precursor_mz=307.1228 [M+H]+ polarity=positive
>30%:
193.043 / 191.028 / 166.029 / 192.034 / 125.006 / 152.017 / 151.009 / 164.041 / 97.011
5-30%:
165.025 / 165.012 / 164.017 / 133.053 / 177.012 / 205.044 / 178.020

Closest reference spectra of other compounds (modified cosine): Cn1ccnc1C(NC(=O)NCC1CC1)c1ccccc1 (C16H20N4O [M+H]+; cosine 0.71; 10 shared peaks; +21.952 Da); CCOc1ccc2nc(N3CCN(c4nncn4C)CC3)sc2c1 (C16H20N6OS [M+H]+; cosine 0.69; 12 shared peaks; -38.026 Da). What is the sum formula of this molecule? C14H18N4O2S. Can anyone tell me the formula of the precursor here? C14H19N4O2S+. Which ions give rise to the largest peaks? 193.043 C9H9N2OS+; 192.034 C9H8N2OS+; 191.028 C9H7N2OS+; 164.041 C8H8N2S+; 152.017 C7H6NOS+. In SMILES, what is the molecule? c12ccc(OCC)cc1sc(N1CCN(C(N)=O)CC1)n2. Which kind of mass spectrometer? Bruker timsTOF Pro 2. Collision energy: 60 eV. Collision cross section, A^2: 173.1.
